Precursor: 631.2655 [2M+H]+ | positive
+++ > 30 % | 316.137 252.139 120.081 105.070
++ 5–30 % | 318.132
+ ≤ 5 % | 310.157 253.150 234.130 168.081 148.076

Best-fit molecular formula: C18H21NO2S. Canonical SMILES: Cc1ccc(CC(=O)Nc2cccc(CS(C)=O)c2C)cc1. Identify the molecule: N-[3-(methanesulfinylmethyl)-2-methylphenyl]-2-(4-methylphenyl)acetamide. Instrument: Bruker timsTOF Pro 2. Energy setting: 20/40/60 eV combined. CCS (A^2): 245.2.
